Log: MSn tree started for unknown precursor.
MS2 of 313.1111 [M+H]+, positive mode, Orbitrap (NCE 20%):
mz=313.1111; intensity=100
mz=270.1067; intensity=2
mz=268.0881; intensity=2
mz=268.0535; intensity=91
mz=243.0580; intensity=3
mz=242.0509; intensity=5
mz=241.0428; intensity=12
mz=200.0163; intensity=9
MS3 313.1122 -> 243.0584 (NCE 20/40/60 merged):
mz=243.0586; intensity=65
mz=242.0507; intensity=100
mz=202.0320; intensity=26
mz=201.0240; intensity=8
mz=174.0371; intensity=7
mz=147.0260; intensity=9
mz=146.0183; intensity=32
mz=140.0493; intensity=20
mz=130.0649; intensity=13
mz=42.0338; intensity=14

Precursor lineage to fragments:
C16H17N4OS+ -(C3H6N2)-> C13H11N2OS+
{"formula": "C16H16N4OS", "smiles": "c1(-c2ccccc2)cc2c(=O)n(N=CN(C)C)c(C)nc2s1"}
